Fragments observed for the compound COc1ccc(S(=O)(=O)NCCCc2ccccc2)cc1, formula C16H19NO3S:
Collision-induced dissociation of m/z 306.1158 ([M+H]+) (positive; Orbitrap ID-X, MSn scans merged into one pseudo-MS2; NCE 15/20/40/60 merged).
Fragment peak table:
m/z|RA|assignment
171.0111|100|C7H7O3S+
92.0255|77|C6H4O+
77.0385|68|C6H5+
95.0489|54|C6H7O+
125.0595|42|
123.0439|27|
64.0306|26|C5H4+
51.0229|22|
306.1152|17|C16H20NO3S+
91.0541|15|C7H7+
